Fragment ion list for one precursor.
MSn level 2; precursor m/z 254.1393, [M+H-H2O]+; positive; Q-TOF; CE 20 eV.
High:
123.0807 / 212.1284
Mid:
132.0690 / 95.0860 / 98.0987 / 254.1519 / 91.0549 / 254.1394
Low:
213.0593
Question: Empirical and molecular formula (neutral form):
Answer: C13H21NO5
Question: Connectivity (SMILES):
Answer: O=C(O)CC1(NC(=O)C2COCCO2)CCCCC1
